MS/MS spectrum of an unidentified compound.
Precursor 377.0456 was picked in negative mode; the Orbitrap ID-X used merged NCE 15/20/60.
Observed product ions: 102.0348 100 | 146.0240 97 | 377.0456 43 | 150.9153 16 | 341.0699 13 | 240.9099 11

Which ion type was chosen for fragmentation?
[M+Cl]-
State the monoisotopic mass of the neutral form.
342.0771
Give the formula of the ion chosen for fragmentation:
C18H15Cl2N2O3-
Assign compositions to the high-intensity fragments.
341.0699 C18H14ClN2O3-; 146.0240 C8H4NO2-; 102.0348 C7H4N-
What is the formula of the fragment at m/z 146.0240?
C8H4NO2-
Which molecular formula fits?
C18H15ClN2O3
Equivalents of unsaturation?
12
Q: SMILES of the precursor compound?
N#Cc1ccc(C(=O)OCC(=O)NCCc2ccc(Cl)cc2)cc1
